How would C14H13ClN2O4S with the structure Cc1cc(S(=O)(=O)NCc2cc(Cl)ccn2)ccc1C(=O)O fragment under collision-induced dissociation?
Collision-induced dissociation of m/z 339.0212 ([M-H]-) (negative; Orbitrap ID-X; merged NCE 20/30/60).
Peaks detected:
# LARGE [>30%]
141.0111 / 188.9780 / 295.0307 [C13H12ClN2O2S-] / 339.0204 [C14H12ClN2O4S-]
# MEDIUM [5-30%]
63.9620 [O2S-] / 202.9811
# SMALL [<5%]
64.9700 [HO2S-] / 154.0090 / 169.0195 / 183.0115 [C8H7O3S-] / 187.9705 / 231.0690
